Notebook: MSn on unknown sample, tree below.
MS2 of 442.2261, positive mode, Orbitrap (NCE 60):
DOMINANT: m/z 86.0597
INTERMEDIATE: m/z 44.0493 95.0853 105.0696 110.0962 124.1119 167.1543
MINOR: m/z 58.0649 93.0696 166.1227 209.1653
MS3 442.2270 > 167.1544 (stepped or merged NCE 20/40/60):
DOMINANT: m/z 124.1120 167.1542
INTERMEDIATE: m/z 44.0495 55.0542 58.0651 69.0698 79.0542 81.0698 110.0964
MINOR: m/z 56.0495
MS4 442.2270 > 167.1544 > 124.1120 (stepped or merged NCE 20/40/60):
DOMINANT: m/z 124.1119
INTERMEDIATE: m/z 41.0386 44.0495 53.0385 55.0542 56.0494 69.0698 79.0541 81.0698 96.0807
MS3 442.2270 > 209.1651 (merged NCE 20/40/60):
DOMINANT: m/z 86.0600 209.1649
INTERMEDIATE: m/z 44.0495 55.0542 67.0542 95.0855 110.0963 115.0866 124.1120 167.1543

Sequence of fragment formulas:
C23H32N5O2S+ -(C13H13N3O2S)-> C10H19N2+ -(C2H5N)-> C8H14N+
C23H32N5O2S+ -(C11H11N3OS)-> C12H21N2O+
Ionized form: [M+H]+. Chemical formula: C23H31N5O2S. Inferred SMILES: CC(=O)N1CCN(Cc2nnc(C(=O)NCc3ccc(C)cc3)s2)CC12CCCCC2.
